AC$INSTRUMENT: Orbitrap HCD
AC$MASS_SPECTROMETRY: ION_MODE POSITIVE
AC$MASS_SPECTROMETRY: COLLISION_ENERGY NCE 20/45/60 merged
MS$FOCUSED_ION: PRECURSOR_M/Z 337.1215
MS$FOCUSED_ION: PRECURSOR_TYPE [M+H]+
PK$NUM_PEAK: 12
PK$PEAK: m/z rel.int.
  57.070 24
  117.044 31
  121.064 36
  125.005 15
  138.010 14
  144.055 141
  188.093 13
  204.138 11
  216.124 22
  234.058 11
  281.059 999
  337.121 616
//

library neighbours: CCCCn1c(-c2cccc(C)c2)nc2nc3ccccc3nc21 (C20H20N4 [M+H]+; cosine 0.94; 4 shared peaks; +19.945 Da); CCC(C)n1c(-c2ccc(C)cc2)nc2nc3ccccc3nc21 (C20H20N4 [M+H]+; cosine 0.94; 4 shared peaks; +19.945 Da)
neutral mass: 336.1142
formula: C19H17ClN4
fragments: 281.059 C15H10ClN4+
groups: benzene ring, imidazole, aryl chloride
smiles: n1c2ccccc2nc2c1nc(-c1cccc(Cl)c1)n2CC(C)C
name: 2-(3-chlorophenyl)-1-isobutyl-1H-imidazo[4,5-b]quinoxaline
